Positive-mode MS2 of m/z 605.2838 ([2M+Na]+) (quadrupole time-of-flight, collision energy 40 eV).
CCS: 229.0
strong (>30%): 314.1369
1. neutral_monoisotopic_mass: 291.1471
2. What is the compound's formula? C16H21NO4
3. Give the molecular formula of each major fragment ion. 314.1369 C16H21NNaO4+
4. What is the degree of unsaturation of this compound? 7
